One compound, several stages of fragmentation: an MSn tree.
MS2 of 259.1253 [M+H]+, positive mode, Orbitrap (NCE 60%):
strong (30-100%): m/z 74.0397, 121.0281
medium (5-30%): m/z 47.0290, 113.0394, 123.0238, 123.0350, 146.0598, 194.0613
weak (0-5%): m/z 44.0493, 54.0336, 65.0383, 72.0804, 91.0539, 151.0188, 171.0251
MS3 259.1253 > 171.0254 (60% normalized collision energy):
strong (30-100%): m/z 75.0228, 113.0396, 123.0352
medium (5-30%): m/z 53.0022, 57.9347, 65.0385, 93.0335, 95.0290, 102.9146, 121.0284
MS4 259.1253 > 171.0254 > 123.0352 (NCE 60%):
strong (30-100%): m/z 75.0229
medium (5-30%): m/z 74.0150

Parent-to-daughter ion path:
C12H17F2N2O2+ -(C4H12N2)-> C8H5F2O2+
{"formula": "C12H16F2N2O2", "smiles": "CCNCCNC(=O)c1ccccc1OC(F)F"}
